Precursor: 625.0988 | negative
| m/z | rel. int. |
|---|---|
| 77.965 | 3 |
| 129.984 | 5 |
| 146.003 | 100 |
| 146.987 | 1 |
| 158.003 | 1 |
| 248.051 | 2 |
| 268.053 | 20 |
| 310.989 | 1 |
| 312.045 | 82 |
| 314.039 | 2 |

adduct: [2M-H]-
formula: C12H12FN3O4S
fragments: 146.003 C3H4N3O2S-, 77.965 NO2S-
smiles: O=C(O)c1cn[nH]c1S(=O)(=O)NCCc1ccccc1F
instrument: Bruker timsTOF Pro 2
collision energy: 20/40/60 eV combined
ccs: 239.8
